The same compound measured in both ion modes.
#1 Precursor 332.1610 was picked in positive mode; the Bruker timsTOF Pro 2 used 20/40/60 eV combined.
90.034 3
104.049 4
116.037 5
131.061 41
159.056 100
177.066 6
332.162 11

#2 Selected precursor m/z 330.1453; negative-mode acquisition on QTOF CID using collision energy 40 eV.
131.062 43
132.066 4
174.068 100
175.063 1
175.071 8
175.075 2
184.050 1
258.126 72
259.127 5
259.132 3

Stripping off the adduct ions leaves 331.1537 from 332.1610 as [M+H]+; 331.1526 from 330.1453 as [M-H]-.
Formula	C17H21N3O4
Fragments	from the [M-H]- precursor, 258.126 C14H16N3O2-, 174.068 C9H8N3O-, 131.062 C8H7N2-
Name	3-[1-(1-methyl-1H-1,3-benzodiazol-5-yl)-N-[(oxolan-2-yl)methyl]formamido]propanoic acid
Smiles	Cn1cnc2cc(C(=O)N(CCC(=O)O)CC3CCCO3)ccc21
